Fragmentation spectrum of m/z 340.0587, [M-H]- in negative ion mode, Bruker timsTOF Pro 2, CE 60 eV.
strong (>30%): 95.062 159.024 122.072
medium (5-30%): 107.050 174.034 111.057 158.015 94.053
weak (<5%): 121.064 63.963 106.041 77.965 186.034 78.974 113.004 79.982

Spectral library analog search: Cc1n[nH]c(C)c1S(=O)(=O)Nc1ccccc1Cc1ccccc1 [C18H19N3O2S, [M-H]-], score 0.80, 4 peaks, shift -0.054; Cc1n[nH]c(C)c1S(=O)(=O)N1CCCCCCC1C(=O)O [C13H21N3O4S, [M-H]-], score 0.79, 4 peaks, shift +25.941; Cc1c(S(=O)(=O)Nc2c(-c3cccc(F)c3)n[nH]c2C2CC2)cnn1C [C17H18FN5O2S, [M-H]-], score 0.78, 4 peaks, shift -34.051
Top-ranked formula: C11H14F3N3O4S
Ion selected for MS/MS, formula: C11H13F3N3O4S-
What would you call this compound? (3S,4S)-1-[(1,2-dimethyl-1H-imidazol-4-yl)sulfonyl]-4-(trifluoromethyl)pyrrolidine-3-carboxylic acid
What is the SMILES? Cc1nc(S(=O)(=O)N2CC(C(=O)O)C(C(F)(F)F)C2)cn1C
